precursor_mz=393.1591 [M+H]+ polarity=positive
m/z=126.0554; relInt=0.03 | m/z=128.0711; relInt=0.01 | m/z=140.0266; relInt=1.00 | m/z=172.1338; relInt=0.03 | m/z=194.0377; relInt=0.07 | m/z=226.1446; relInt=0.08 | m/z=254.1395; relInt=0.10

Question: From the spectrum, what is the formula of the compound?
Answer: C20H25ClN2O4
Question: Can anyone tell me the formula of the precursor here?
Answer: C20H26ClN2O4+
Question: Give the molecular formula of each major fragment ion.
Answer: 254.1395 C13H20NO4+; 226.1446 C12H20NO3+; 194.0377 C10H9ClNO+; 140.0266 C7H7ClN+
Question: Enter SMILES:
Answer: O=C(C1CC(=O)N(c2ccccc2Cl)C1)N1CCOCC2(CCOCC2)C1
Question: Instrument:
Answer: Bruker timsTOF Pro 2
Question: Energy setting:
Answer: 40 eV
Question: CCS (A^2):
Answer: 192.2
